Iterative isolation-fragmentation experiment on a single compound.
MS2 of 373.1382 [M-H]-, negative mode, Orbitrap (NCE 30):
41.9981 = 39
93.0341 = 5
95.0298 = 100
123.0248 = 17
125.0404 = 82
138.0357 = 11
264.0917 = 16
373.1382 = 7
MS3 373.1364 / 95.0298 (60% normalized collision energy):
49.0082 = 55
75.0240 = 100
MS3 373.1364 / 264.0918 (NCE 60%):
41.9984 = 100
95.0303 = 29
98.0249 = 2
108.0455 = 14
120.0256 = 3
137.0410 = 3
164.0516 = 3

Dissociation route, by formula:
C20H19F2N2O3-, minus C14H15FN2O3 gives C6H4F-
C20H19F2N2O3-, minus C7H6F gives C13H13FN2O3-
FORMULA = C20H20F2N2O3
SMILES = O=C(NOCc1ccc(F)cc1)C1CCCN(C(=O)c2ccc(F)cc2)C1
